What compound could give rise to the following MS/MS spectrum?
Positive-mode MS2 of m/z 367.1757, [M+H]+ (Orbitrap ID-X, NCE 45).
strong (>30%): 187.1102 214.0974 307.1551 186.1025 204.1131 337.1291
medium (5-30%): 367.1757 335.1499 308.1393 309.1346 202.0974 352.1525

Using [M+H]+, the arithmetic 367.1757 - 1.0073 gives 366.1684 Da for M.
Tolerance 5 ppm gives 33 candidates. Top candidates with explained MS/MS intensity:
C10H20F2N10O3 -1.0 ppm, 100%
C20H22N4O3 -2.1 ppm, 100%
C11H24FN8O3P -2.4 ppm, 100%
Rather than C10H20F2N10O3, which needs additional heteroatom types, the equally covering C20H22N4O3 is selected (-2.1 ppm, RDBE 12).
Diagnostic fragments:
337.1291 C18H17N4O3+, loss of C2H6
307.1551 C18H19N4O+, loss of C2H4O2
214.0974 C12H12N3O+, loss of C8H11NO2
187.1102 C11H13N3+, loss of C9H10NO3
186.1025 C11H12N3+, loss of C9H11NO3
For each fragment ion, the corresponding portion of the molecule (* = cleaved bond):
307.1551 *c1ccc(*)c(NC(=O)c2c3c(nc4c2c(C)nn4C)CCC3)c1
214.0974 *C(=O)c1c2c(nc3c1c(C)nn3C)CCC2
187.1102 *c1c2c(nc3c1c(C)nn3C)CCC2
186.1025 *c1c2c(nc3c1c(C)nn3C)CCC2
The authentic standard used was N-(2,5-dimethoxyphenyl)-1,3-dimethyl-1,5,6,7-tetrahydrocyclopenta[b]pyrazolo[4,3-e]pyridine-4-carboxamide, C20H22N4O3, SMILES COc1ccc(OC)c(NC(=O)c2c3c(nc4c2c(C)nn4C)CCC3)c1.
